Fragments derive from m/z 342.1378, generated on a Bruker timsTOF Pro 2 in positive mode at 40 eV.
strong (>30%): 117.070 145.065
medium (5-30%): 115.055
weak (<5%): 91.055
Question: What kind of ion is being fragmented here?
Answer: [M+H]+
Question: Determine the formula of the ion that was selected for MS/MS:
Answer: C19H21ClN3O+
Question: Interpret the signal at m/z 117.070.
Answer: C9H9+
Question: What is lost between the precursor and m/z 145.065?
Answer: C9H12ClN3
Question: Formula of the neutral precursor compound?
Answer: C19H20ClN3O
Question: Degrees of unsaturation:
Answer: 11
Question: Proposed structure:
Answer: O=C(c1cccc2c1CCC2)N1CCN(c2ncccc2Cl)CC1
Question: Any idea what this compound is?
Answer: 1-(3-chloropyridin-2-yl)-4-(2,3-dihydro-1H-indene-4-carbonyl)piperazine
